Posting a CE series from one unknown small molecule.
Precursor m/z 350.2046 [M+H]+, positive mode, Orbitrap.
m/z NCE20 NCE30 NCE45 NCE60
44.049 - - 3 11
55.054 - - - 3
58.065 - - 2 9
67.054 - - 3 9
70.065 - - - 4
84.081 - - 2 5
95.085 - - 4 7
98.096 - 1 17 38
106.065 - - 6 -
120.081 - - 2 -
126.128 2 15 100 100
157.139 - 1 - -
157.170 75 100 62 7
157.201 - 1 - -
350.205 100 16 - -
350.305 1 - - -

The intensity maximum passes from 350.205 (C16H27F3N3O2+) at low energy to 126.128 (C8H16N+) at high energy.
Fragments	157.170 C9H21N2+, 126.128 C8H16N+, 98.096 C6H12N+, 44.049 C2H6N+
Formula	C16H26F3N3O2
Smiles	CN(CCC1CCCCN1C)C(=O)C1CCC(C(F)(F)F)NC1=O
